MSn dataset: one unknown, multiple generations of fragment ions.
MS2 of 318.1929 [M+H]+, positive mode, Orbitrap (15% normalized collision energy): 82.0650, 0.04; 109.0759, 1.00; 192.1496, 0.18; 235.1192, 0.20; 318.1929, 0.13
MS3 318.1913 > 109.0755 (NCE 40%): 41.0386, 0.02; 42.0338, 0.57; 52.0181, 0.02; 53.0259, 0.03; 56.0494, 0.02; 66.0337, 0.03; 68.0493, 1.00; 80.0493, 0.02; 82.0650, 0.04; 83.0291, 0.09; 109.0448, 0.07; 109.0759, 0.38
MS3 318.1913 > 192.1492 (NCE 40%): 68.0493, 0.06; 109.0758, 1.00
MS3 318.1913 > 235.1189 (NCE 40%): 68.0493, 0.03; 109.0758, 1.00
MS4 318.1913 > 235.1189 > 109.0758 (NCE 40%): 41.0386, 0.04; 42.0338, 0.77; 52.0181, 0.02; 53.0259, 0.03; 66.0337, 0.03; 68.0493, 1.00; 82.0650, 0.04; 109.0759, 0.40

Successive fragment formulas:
C16H24N5O2+ -(C10H15N3O2)-> C6H9N2+
C16H24N5O2+ -(C5H6N2O2)-> C11H18N3+
1. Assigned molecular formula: C16H23N5O2
2. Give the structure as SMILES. C(c1cn(C)nc1C)N1CCC(Oc2ncc(OC)cn2)CC1
